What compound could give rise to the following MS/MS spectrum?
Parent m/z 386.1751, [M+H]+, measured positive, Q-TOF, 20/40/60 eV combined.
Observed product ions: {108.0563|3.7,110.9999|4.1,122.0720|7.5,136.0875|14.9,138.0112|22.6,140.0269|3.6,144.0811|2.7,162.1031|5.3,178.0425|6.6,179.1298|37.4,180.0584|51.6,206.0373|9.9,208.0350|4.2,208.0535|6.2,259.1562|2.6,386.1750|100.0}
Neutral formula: C20H24ClN5O. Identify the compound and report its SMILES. N1(C(=O)C2CCN(c3ccccc3Cl)C2)CCCN(c2cccnn2)CC1.
